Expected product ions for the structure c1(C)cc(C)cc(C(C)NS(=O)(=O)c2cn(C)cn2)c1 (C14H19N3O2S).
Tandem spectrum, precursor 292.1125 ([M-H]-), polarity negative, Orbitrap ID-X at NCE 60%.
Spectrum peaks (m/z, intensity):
41.998[3] 63.962[48] 64.970[14] 67.030[100] 77.965[5] 81.045[81] 95.025[4] 125.035[7] 145.007[93] 160.018[4] 186.034[3]
